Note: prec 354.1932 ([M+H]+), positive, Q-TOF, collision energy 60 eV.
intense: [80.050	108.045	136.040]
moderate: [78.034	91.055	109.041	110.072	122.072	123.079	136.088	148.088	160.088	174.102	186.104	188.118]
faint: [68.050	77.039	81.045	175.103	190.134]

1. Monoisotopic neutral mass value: 353.1852
2. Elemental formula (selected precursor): C19H24N5O2+
3. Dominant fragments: 136.040 C7H6NO2+; 108.045 C6H6NO+; 80.050 C5H6N+
4. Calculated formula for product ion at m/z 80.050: C5H6N+
5. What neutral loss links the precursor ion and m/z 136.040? C12H18N4
6. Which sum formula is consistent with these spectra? C19H23N5O2
7. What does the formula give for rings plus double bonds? 11
8. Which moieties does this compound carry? amide, pyrrolidine
9. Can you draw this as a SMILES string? O=C(c1coc(C2CC2)n1)N1CC(c2nc(C3CC3)n[nH]2)C(C2CC2)C1
